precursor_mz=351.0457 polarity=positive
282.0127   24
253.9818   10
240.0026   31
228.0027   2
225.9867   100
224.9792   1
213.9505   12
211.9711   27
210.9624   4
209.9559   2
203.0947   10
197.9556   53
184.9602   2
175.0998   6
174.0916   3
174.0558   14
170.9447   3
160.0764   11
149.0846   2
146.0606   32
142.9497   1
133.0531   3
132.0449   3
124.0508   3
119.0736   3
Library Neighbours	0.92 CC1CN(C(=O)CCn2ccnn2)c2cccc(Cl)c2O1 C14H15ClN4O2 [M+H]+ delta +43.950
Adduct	[M+H]+
Formula	C14H15BrN4O2
Precursor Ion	C14H16BrN4O2+
Fragments	282.0127 C12H13BrNO2+; 240.0026 C10H11BrNO+; 225.9867 C9H9BrNO+; 213.9505 C7H5BrNO2+; 211.9711 C8H7BrNO+; 197.9556 C7H5BrNO+; 174.0558 C10H8NO2+; 146.0606 C9H8NO+
Groups	amide, benzene ring, aryl bromide
Smiles	CC1CN(C(=O)CCn2ccnn2)c2cc(Br)ccc2O1
Name	1-(6-bromo-2-methyl-3,4-dihydro-2H-1,4-benzoxazin-4-yl)-3-(1H-1,2,3-triazol-1-yl)propan-1-one
Instrument	Bruker timsTOF Pro 2
Collision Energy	40 eV
Ccs	178.5
